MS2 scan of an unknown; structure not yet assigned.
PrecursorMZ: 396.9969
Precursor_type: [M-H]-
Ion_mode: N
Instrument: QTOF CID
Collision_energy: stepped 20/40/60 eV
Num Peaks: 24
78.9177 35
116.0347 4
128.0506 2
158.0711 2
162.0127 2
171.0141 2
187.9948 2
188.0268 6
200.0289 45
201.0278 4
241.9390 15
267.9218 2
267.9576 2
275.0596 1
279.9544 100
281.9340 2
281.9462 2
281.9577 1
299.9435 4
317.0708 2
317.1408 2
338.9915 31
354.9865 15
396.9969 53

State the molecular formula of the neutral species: C14H15BrN4O3S. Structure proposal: CC(=O)N1CC(OCC(=O)Nc2cc(-c3ccc(Br)s3)n[nH]2)C1.
